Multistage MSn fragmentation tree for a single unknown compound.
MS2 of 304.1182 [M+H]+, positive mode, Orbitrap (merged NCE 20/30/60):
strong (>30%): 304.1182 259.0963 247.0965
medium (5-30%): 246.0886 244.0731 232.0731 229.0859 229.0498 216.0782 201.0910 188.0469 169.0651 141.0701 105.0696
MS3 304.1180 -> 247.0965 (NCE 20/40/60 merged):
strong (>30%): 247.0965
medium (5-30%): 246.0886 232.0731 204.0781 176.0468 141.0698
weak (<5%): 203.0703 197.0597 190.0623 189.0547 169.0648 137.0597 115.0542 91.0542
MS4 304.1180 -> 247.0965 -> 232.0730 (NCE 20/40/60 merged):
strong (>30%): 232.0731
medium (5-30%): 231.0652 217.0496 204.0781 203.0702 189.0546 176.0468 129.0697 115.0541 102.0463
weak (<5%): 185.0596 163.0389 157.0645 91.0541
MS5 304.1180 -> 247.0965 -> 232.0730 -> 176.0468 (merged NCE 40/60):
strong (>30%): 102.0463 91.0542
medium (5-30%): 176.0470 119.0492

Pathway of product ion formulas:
C16H18NO5+ -(C2H3NO)-> C14H15O4+ -(CH3)-> C13H12O4+ -(C3H4O)-> C10H8O3+
{"formula": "C16H17NO5", "smiles": "COc1ccc2c3c(c(=O)oc2c1OCC(N)=O)CCCC3"}
